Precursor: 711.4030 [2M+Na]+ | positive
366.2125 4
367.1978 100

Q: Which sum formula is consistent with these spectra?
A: C16H24N8O
Q: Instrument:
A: Bruker timsTOF Pro 2
Q: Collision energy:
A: 20 eV
Q: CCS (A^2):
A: 267.3
